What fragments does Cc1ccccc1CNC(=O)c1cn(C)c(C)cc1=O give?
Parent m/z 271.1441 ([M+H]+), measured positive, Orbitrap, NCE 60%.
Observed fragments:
high (over 30%): 105.070 [C8H9+] | mid (5 to 30%): 79.054 [C6H7+], 95.049, 103.054 [C8H7+] | low (up to 5%): 77.038 [C6H5+], 106.065 [C7H8N+]
